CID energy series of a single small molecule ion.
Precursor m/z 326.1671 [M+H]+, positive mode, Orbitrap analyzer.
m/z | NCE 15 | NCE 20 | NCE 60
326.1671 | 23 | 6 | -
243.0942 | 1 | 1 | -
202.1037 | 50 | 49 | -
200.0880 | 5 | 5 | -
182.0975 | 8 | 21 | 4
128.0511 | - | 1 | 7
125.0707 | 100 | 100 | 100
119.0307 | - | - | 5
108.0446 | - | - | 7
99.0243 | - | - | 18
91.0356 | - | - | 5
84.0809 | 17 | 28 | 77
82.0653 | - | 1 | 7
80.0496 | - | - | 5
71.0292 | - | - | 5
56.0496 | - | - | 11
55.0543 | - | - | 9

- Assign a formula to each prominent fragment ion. 202.1037 C10H14F2NO+, 182.0975 C10H13FNO+, 125.0707 C6H9N2O+, 99.0243 C5H4FO+, 84.0809 C5H10N+, 56.0496 C3H6N+
- Formula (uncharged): C16H21F2N3O2
- Connectivity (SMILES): CCc1cnc(OC2CCN(C(=O)C3CC(F)(F)C3)CC2)nc1
